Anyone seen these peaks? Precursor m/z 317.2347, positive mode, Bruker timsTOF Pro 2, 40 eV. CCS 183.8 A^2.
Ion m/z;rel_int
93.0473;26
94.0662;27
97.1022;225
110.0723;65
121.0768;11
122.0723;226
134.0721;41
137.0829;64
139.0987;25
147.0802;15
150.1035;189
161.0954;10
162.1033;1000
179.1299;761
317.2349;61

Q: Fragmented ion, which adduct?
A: [M+H]+
Q: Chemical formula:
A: C18H28N4O
Q: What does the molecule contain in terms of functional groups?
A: amide
Q: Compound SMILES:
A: CC1(CC(=O)NCc2nnc(C3CC3)n2C2CC2)CCCCC1
